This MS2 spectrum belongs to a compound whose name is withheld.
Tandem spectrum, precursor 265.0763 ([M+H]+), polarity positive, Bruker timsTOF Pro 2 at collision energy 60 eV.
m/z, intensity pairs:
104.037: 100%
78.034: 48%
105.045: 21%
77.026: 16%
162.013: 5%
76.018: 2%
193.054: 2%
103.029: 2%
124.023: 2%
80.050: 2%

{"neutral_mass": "264.0681", "precursor_ion": "C11H13N4O2S+", "fragments": "162.013 C7H4N3S+, 78.034 C5H4N+, 77.026 C5H3N+", "formula": "C11H12N4O2S", "rdbe": "8", "groups": "carboxylic acid, pyridine", "name": "3-{methyl[5-(pyridin-2-yl)-1,3,4-thiadiazol-2-yl]amino}propanoic acid", "smiles": "CN(CCC(=O)O)c1nnc(-c2ccccn2)s1"}
